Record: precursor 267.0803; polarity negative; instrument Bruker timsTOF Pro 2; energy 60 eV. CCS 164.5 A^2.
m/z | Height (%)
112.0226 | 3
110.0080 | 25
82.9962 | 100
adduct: [M-H]-
formula: C12H16N2O3S
fragments: 110.0080 C5H4NS-, 82.9962 C4H3S-
smiles: O=C(CN1CCCC1C(=O)O)NCc1cccs1
